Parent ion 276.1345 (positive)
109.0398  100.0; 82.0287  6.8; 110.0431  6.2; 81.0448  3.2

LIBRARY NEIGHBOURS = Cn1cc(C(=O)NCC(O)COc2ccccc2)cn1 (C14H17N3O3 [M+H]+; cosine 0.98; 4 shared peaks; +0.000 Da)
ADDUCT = [M+H]+
NEUTRAL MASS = 275.1270
FORMULA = C14H17N3O3
FRAGMENTS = 109.0398 C5H5N2O+; 81.0448 C4H5N2+
SMILES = COc1ccc(OCCNC(=O)c2cnn(C)c2)cc1
INSTRUMENT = Bruker timsTOF Pro 2
COLLISION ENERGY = 60 eV
CCS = 167.2
